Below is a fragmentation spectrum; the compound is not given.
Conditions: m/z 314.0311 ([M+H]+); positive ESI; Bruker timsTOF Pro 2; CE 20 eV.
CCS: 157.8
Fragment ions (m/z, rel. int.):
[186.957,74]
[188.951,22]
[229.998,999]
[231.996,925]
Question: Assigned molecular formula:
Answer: C12H13BrFN3O
Question: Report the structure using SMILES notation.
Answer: Cc1nnc(CN(C)Cc2cc(F)ccc2Br)o1
